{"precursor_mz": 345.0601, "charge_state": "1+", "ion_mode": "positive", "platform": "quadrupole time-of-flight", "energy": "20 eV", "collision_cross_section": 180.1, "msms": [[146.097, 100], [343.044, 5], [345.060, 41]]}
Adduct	[M+H]+
Formula	C17H17BrN2O
Precursor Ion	C17H18BrN2O+
Smiles	O=C(CN1CCc2ccccc2C1)Nc1cccc(Br)c1
